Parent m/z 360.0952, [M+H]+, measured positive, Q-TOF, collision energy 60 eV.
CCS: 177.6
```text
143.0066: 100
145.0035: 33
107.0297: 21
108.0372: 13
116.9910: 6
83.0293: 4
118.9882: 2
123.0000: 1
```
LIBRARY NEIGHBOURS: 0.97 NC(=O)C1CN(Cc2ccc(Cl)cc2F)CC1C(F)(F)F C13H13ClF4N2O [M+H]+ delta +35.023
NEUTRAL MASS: 359.0871
CANDIDATE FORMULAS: C13H13ClF3N7 (+1.7 ppm), C15H19ClFN3O2S (+2.4 ppm), C15H14ClN7O2 (-5.1 ppm), C12H19F2NO7S (+8.1 ppm); 104 CHNOPSFCl formulas within 10 ppm
FORMULA: C15H19ClFN3O2S
SMILES: CCN(C)S(=O)(=O)c1c(C)nn(Cc2cc(F)ccc2Cl)c1C
